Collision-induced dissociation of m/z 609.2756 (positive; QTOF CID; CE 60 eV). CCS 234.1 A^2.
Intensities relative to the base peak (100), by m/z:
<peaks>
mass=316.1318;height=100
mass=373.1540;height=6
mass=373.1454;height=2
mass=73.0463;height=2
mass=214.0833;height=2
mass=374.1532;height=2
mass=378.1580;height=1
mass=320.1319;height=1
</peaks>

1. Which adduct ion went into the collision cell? [2M+Na]+
2. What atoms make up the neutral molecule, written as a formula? C16H20FNO3
3. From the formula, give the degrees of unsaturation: 7
4. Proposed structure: N1(C(=O)CC=Cc2ccccc2F)CC(OC)CC1CO
